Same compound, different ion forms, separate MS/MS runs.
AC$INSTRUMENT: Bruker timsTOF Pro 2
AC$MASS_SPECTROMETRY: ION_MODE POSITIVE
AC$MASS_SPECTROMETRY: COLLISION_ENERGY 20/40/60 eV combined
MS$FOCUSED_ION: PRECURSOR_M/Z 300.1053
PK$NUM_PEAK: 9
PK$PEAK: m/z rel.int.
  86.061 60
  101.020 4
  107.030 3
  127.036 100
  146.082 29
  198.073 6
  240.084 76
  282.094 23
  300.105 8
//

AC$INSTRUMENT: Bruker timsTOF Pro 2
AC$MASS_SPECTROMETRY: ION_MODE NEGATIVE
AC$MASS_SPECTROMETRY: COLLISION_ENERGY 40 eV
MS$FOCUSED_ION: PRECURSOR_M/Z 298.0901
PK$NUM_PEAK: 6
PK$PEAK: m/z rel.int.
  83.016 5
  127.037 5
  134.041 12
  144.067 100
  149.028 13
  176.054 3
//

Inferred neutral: 299.0980 from 300.1053 as [M+H]+, 299.0974 from 298.0901 as [M-H]-
FORMULA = C14H15F2NO4
FRAGMENTS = from the [M-H]- precursor, 149.028 C8H4FNO-, 144.067 C6H10NO3-, 134.041 C8H5FN-, 127.037 C7H5F2-
SMILES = O=C(O)CC1COCCN1C(=O)Cc1c(F)cccc1F
